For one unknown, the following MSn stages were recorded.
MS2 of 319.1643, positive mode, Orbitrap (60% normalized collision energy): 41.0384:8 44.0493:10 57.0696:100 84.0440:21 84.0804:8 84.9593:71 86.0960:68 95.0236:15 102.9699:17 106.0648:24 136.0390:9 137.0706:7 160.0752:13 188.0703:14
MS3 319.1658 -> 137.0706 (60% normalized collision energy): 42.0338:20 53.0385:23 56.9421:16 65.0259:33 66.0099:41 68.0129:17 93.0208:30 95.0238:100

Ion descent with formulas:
C17H23N2O4+ -(C10H14O3)-> C7H9N2O+
ADDUCT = [M+H]+
FORMULA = C17H22N2O4
SMILES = Cc1ccc(NC(=O)C2CC(=O)N(CC(C)C)C2)cc1C(=O)O
